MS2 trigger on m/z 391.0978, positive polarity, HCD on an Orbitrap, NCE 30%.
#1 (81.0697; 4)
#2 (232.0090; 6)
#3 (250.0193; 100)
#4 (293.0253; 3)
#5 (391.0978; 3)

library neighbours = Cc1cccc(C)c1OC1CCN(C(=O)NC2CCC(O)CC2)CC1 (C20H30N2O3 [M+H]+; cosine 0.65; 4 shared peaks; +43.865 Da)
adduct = [M+H]+
candidate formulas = C17H23ClO6S (+0.3 ppm), C17H21Cl2FN2O3 (-2.1 ppm), C11H18N8O4S2 (+3.3 ppm); 94 CHNOPSFCl formulas within 5 ppm
formula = C17H21Cl2FN2O3
smiles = O=C(NC1CCC(O)CC1)N1CCOC(c2cc(F)c(Cl)cc2Cl)C1
